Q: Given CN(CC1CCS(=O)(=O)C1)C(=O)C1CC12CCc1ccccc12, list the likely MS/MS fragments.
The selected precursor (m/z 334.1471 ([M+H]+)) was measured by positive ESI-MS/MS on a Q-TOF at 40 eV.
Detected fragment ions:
143.086 100 C11H11+
153.070 81 C12H9+
171.081 69 C12H11O+
128.062 61 C10H8+
129.070 44 C10H9+
115.055 18 C9H7+
127.055 10 C10H7+
141.071 3 C11H9+
133.033 3 C5H9O2S+
142.076 3
152.062 3 C12H8+
CCS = 183.4
